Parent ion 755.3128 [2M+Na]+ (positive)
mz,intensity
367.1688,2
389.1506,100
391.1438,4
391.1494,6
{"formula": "C18H26N2O4S", "fragments": "389.1506 C18H26N2NaO4S+", "instrument": "Bruker timsTOF Pro 2", "collision_energy": "20 eV", "ccs": "270.0"}
